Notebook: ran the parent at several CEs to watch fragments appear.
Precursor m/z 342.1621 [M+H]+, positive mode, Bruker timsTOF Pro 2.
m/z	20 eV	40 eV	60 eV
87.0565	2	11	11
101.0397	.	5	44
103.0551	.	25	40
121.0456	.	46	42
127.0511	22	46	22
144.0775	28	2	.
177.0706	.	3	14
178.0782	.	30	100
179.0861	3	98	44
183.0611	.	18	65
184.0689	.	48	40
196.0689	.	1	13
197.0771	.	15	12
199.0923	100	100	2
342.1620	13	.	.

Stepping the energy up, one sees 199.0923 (C14H12F+) lose its lead to 178.0782 (C9H9FN3+).
FORMULA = C19H20FN3O2
SMILES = O=C(CNC(Cc1ccccc1)c1ccccc1F)N1CCNC1=O
NAME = 1-(2-{[1-(2-fluorophenyl)-2-phenylethyl]amino}acetyl)imidazolidin-2-one
